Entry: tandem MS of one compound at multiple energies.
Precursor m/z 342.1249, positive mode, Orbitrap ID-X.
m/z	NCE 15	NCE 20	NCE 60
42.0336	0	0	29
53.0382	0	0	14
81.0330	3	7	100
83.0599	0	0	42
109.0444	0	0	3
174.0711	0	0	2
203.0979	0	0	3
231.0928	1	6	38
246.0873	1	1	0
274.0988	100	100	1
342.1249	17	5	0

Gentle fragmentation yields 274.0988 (C14H13FN3O2+) as the main ion, while stronger fragmentation makes 81.0330 (C5H5O+) the main ion.
Adduct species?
[M+H]+
Deduce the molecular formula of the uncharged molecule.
C18H16FN3O3
Proposed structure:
CN1C(=O)NC(c2ccc(F)cc2)C2=C1CN(Cc1ccco1)C2=O
